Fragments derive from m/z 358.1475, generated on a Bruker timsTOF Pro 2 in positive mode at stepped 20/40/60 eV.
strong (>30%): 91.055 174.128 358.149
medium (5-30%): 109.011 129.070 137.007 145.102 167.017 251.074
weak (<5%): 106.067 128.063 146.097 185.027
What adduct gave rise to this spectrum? [M+H]+. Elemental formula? C20H23NO3S. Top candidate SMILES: O=C(c1cc2c(s1)CCOC2)N(Cc1ccccc1)CC1(CO)CC1. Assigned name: N-benzyl-N-{[1-(hydroxymethyl)cyclopropyl]methyl}-4H,6H,7H-thieno[3,2-c]pyran-2-carboxamide.
